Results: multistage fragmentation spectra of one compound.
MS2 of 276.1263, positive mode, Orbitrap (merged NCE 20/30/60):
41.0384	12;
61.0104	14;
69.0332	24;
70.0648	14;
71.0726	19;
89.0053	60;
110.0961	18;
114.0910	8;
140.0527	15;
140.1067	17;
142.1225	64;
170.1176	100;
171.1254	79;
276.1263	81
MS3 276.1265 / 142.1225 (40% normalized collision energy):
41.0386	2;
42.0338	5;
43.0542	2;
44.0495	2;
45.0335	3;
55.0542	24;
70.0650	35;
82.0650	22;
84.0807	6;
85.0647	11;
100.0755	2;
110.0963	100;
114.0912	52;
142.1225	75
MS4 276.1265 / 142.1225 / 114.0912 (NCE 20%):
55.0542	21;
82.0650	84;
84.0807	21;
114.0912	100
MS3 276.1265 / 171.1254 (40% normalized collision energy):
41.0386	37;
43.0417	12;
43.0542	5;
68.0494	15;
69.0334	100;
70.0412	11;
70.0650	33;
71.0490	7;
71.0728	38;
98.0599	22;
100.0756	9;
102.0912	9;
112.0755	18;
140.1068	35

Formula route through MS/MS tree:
C12H22NO4S+, minus C4H6O3S gives C8H16NO+, minus C2H4 gives C6H12NO+
C12H22NO4S+, minus C3H5O2S gives C9H17NO2+
Which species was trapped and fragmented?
[M+H]+
What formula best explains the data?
C12H21NO4S
Predicted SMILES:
N1(C(=O)C(C)(C)S(=O)(=O)C2CC2)CCC(OC)C1
